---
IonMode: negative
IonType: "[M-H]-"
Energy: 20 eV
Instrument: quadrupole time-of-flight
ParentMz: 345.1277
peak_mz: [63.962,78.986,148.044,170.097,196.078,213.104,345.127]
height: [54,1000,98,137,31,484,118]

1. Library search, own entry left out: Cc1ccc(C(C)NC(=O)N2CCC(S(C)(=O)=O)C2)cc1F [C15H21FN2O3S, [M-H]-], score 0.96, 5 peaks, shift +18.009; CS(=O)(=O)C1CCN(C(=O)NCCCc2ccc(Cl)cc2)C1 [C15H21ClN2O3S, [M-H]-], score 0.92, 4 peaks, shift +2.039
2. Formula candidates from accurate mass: C10H18N8O6 (+0.1 ppm), C18H22N2O3S (-0.4 ppm), C11H22N8OS2 (-2.4 ppm), C18H25ClF2S (+4.7 ppm), C12H22ClF3N4O2 (-9.7 ppm); 78 CHNOPSFCl formulas within 10 ppm
3. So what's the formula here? C18H22N2O3S
4. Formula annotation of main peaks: 213.104 C13H13N2O-; 196.078 C13H10NO-; 170.097 C12H12N-; 148.044 C5H10NO2S-; 78.986 CH3O2S-; 63.962 O2S-
5. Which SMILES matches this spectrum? CC(NC(=O)N1CCC(S(C)(=O)=O)C1)c1ccc2ccccc2c1
